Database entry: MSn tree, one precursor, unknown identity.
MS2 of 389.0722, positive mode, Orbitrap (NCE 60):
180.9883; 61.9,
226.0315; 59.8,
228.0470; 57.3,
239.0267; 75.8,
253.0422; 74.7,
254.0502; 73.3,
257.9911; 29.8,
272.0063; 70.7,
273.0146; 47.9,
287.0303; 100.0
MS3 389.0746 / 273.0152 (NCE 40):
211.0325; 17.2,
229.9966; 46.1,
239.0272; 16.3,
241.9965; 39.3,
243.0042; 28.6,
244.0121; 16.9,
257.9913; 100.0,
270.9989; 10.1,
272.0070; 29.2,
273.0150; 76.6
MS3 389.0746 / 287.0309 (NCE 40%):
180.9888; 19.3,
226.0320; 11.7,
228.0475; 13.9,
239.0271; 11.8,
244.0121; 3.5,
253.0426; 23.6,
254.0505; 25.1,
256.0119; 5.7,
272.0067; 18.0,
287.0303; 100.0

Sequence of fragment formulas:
C17H17N4O3S2+, minus C4H8N2O2 gives C13H9N2OS2+
C17H17N4O3S2+, minus C3H6N2O2 gives C14H11N2OS2+
ADDUCT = [M+H]+
FORMULA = C17H16N4O3S2
SMILES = CNC(=O)NC(=O)CSc1ncnc2scc(-c3cccc(OC)c3)c12
